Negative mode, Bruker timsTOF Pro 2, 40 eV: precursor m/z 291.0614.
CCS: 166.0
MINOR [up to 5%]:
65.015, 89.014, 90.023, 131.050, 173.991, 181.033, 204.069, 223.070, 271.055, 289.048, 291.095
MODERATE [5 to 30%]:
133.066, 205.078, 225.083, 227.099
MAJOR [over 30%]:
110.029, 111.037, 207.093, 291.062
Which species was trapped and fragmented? [M-H]-. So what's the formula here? C14H13FN2O2S. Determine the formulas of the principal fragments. 181.033 C9H9O2S-, 111.037 C5H4FN2-. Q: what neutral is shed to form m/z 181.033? C5H3FN2. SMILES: O=S(=O)(Nc1ccncc1F)c1ccc2c(c1)CCC2.
